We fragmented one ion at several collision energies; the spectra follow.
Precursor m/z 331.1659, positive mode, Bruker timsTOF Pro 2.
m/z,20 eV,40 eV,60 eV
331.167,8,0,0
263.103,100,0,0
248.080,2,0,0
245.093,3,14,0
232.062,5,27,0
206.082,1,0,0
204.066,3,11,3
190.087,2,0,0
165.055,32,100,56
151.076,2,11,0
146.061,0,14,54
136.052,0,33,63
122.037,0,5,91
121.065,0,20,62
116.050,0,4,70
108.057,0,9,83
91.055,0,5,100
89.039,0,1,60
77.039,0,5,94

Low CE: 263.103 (C13H15N2O4+) most intense. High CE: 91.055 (C7H7+) most intense.
ADDUCT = [M+H]+
FRAGMENTS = 263.103 C13H15N2O4+; 245.093 C13H13N2O3+; 232.062 C12H10NO4+; 204.066 C11H10NO3+; 146.061 C9H8NO+; 136.052 C8H8O2+; 122.037 C7H6O2+; 121.065 C8H9O+
FORMULA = C18H22N2O4
SMILES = COc1ccc(OC)c(-c2cc(C(=O)N(C)C(C)C3CC3)no2)c1
